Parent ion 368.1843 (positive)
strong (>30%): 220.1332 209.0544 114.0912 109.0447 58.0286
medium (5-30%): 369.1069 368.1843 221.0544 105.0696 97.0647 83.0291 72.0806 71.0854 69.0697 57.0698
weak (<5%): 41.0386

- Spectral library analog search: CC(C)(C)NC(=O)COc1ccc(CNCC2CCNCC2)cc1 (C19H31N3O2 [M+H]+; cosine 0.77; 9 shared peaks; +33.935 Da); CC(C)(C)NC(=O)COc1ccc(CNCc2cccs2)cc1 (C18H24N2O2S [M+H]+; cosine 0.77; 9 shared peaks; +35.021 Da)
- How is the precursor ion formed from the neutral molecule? [M]+
- Which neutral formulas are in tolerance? C20H24N4O3 (0.0 ppm), C19H32Cl2F2 (-0.2 ppm), C18H26F2N4S (+0.6 ppm), C17H31ClF2N2S (-4.4 ppm); 31 CHNOPSFCl formulas within 5 ppm
- Suggest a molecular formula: C20H24N4O3
- Note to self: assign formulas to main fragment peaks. 220.1332 C13H18NO2+; 114.0912 C6H12NO+; 58.0286 C2H4NO+
- 2D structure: CC(C)(C)NC(=O)COc1ccc(CNc2ccc3[nH]c(=O)[nH]c3c2)cc1
- Instrument: Orbitrap ID-X, MSn scans merged into one pseudo-MS2
- CE: stepped or merged NCE 20/30/40/60
